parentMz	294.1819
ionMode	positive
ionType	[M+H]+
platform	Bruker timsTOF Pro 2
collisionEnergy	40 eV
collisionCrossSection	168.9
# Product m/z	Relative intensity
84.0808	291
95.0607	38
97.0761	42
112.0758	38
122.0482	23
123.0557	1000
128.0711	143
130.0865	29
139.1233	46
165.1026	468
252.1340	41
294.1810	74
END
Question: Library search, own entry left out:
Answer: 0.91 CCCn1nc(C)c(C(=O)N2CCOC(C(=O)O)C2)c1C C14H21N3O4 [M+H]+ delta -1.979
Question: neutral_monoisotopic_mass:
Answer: 293.1739
Question: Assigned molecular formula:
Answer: C15H23N3O3
Question: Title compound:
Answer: 1-(3,5-dimethyl-1-propyl-1H-pyrazole-4-carbonyl)piperidine-3-carboxylic acid
Question: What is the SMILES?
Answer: CCCn1nc(C)c(C(=O)N2CCCC(C(=O)O)C2)c1C
